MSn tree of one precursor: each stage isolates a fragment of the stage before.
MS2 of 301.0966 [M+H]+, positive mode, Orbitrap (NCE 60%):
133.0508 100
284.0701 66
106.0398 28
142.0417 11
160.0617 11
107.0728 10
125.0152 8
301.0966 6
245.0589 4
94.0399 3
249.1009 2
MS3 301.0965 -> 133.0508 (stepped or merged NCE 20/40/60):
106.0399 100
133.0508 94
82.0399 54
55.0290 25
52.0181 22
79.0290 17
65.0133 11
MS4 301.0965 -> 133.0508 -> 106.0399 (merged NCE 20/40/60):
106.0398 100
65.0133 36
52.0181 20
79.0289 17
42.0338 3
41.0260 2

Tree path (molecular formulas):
C14H14ClN6+ -(C8H9ClN2)-> C6H5N4+ -(CHN)-> C5H4N3+
formula	C14H13ClN6
smiles	CNc1nc(Nc2ccc(C)c(Cl)c2)c2nccnc2n1
